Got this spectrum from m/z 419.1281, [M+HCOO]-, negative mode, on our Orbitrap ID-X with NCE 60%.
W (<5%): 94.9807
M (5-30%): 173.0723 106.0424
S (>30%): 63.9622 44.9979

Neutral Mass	374.1300
Candidate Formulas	C19H22N2O4S (-0.4 ppm), C15H25ClF2O6 (-2.3 ppm), C13H25Cl2FN4O3 (+3.0 ppm), C20H23FN2S2 (+3.3 ppm); 61 CHNOPSFCl formulas within 5 ppm
Formula	C19H22N2O4S
Precursor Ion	C20H23N2O6S-
Fragments	173.0723 C10H9N2O-; 106.0424 C7H6O-; 63.9622 O2S-
Smiles	CCOc1ccc(CC(=O)Nc2ccc(N3CCCS3(=O)=O)cc2)cc1
